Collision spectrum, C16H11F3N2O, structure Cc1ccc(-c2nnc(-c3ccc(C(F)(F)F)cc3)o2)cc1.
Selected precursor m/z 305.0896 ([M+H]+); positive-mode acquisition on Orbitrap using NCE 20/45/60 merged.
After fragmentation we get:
[91.054, 150]  [109.065, 66]  [119.049, 660]  [119.060, 113]  [145.026, 67]  [173.021, 50]  [262.084, 206]  [305.089, 999]
